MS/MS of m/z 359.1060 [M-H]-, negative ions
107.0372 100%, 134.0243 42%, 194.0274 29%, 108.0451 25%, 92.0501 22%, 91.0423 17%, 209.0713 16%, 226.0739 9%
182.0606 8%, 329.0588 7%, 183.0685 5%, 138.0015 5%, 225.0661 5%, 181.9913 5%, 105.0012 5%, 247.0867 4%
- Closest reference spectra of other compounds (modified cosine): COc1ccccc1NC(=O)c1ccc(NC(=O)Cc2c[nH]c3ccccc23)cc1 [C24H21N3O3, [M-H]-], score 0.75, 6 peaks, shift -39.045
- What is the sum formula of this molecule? C18H20N2O4S
- Connectivity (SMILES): CCOc1ccccc1NC(=O)c1ccccc1NS(=O)(=O)C1CC1
- Which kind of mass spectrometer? Orbitrap ID-X
- Energy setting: NCE 60
